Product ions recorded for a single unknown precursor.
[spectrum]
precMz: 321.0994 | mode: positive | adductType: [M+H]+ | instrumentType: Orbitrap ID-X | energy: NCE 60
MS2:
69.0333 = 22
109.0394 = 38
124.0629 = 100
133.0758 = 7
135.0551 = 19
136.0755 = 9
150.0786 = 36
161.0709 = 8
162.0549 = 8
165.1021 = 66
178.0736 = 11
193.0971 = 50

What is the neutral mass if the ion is [M+H]+? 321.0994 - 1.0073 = 320.0921 Da.
Accurate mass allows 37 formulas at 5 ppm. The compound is C16H17ClN2O3 (-2.0 ppm, 9 rings plus double bonds).
Fragment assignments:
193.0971 C10H13N2O2+, loss of C6H5ClO
165.1021 C9H13N2O+, loss of C7H5ClO2
150.0786 C8H10N2O+, loss of C8H8ClO2
135.0551 C7H7N2O+, loss of C9H11ClO2
124.0629 C6H8N2O+, loss of C10H10ClO2
109.0394 C5H5N2O+, loss of C11H13ClO2
69.0333 C4H5O+, loss of C12H13ClN2O2
Cleaved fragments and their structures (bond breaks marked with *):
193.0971 *C(C)(C)C(=O)Nc1ccc(OC)nc1
165.1021 *c1ccc(NC(=O)C(*)(C)C)cn1
124.0629 *Nc1ccc(OC)nc1
109.0394 *Nc1ccc(O*)nc1
Compound: COc1ccc(NC(=O)C(C)(C)Oc2ccc(Cl)cc2)cn1; Formula: C16H17ClN2O3
